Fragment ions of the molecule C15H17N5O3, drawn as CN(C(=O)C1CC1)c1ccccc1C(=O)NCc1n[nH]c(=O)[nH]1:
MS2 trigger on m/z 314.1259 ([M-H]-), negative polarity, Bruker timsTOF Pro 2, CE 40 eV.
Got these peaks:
5–30 %: m/z 84.0474 [C4H6NO-] 96.0199 [C3H2N3O-] 106.0663 [C7H8N-] 149.0712 [C8H9N2O-] 217.0995 [C12H13N2O2-]
> 30 %: m/z 131.0609 [C8H7N2-] 181.0733 246.0981 [C11H12N5O2-]
